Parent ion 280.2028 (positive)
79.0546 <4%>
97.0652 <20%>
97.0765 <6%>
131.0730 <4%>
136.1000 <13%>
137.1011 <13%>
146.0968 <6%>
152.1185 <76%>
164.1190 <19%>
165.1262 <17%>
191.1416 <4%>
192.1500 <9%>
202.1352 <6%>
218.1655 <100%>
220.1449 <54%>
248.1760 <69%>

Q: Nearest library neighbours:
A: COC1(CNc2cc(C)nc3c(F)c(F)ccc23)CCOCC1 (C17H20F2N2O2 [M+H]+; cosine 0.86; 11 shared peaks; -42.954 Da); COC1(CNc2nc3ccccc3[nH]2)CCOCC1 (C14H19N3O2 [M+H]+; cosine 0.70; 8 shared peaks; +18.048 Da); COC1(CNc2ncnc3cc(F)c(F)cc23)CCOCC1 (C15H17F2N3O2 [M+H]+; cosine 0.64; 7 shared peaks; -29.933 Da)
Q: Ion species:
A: [M+H]+
Q: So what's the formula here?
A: C15H25N3O2
Q: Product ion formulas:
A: 248.1760 C14H22N3O+, 218.1655 C13H20N3+, 152.1185 C8H14N3+
Q: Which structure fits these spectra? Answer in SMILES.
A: c1c(CC)nc(CC)nc1NCC1(OC)CCOCC1
Q: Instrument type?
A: Bruker timsTOF Pro 2
Q: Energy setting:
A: 40 eV
